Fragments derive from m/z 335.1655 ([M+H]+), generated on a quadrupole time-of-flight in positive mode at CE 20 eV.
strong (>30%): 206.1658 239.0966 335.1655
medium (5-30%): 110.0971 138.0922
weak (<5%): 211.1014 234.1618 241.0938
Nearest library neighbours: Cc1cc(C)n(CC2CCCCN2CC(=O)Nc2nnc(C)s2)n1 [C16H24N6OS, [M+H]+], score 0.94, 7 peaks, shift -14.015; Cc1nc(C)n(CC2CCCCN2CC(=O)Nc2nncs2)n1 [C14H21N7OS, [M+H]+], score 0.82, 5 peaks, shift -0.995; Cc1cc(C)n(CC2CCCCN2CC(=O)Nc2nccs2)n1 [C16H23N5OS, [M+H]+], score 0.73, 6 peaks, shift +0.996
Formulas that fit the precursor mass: C9H21F3N6O4 (+1.8 ppm), C15H22N6OS (+1.9 ppm), C14H27ClN4OS (-3.6 ppm); 43 CHNOPSFCl formulas within 10 ppm
Elemental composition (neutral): C15H22N6OS
Structure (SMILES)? Cc1cc(C)n(CC2CCCCN2CC(=O)Nc2nncs2)n1
Substance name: 2-{2-[(3,5-dimethyl-1H-pyrazol-1-yl)methyl]piperidin-1-yl}-N-(1,3,4-thiadiazol-2-yl)acetamide
